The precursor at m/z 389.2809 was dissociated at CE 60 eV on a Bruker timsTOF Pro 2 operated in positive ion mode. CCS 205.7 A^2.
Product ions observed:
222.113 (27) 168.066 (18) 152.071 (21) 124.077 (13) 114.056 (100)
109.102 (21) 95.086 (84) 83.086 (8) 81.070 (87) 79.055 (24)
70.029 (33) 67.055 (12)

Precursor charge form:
[M+H]+
Which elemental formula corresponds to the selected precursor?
C23H37N2O3+
Which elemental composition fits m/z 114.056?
C5H8NO2+
The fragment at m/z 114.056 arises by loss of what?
C18H29NO
Candidate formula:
C23H36N2O3
Total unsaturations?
7
Substructure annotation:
amide, morpholine
Structural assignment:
O=C(NC1CCC2(CCCCC2)CC1)C1CC=CCC1C(=O)N1CCOCC1
